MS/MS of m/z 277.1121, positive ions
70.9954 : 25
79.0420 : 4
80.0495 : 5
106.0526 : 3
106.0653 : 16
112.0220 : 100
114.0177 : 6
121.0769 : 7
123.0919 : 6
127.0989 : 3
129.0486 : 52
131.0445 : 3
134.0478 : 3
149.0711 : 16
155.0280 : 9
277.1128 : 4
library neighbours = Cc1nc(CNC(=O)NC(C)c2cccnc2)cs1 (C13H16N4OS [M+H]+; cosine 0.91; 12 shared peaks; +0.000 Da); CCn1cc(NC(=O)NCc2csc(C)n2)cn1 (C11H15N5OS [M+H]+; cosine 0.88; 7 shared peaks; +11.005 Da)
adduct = [M+H]+
candidate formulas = C8H19F2N2O4P (-0.8 ppm), C13H16N4OS (+1.2 ppm), C18H13FN2 (-5.3 ppm), C9H16N4O6 (-7.8 ppm), C13H13FN4O2 (+9.3 ppm); 24 CHNOPSFCl formulas within 10 ppm
formula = C13H16N4OS
fragments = 155.0280 C6H7N2OS+, 149.0711 C8H9N2O+, 129.0486 C5H9N2S+, 123.0919 C7H11N2+, 121.0769 C7H9N2+, 112.0220 C5H6NS+, 106.0653 C7H8N+, 80.0495 C5H6N+
rdbe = 8
smiles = Cc1nc(CNC(=O)NC(C)c2ccncc2)cs1
instrument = Bruker timsTOF Pro 2
collision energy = 20/40/60 eV combined
ccs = 162.2
